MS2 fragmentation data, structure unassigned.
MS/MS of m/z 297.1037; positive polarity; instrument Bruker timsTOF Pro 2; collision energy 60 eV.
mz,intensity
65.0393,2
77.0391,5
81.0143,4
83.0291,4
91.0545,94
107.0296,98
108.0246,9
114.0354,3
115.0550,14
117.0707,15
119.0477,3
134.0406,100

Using [M+H]+, the arithmetic 297.1037 - 1.0073 gives 296.0964 Da for M.
Elemental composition C17H13FN2O2 (+1.1 ppm, RDBE 12), picked from 40 formulas within 10 ppm.
Observed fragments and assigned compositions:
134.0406 C8H5FN+, loss of C9H9NO2
107.0296 C7H4F+, loss of C10H10N2O2
91.0545 C7H7+, loss of C10H7FN2O2; benzyl/tropylium
77.0391 C6H5+, loss of C11H9FN2O2; phenyl
Pieces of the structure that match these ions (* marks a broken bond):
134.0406 *Cc1ccc(C#N)cc1F
107.0296 *Cc1ccc(*)cc1F
77.0391 *c1ccccc1*
Best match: N#Cc1ccc(CNC(=O)C2COc3ccccc32)c(F)c1 [C17H13FN2O2]
